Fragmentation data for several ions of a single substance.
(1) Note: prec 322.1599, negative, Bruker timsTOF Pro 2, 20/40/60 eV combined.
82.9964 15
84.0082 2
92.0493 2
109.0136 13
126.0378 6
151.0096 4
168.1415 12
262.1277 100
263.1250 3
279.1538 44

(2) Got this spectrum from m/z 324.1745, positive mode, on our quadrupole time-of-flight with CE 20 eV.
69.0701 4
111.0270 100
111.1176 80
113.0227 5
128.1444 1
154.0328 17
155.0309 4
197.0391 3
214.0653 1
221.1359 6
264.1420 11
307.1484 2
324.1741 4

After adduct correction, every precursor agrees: 323.1672 from 322.1599 as [M-H]-, 323.1672 from 324.1745 as [M+H]+.
1. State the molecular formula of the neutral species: C16H25N3O2S
2. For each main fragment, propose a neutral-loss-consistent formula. from the [M-H]- precursor, 279.1538 C15H23N2OS-, 262.1277 C15H20NOS-, 168.1415 C10H18NO-, 109.0136 C6H5S-, 82.9964 C4H3S-
3. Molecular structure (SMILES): CC1CCC(C)(NC(=O)CC(NC(N)=O)c2cccs2)CC1
4. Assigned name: 3-(carbamoylamino)-N-(1,4-dimethylcyclohexyl)-3-(thiophen-2-yl)propanamide
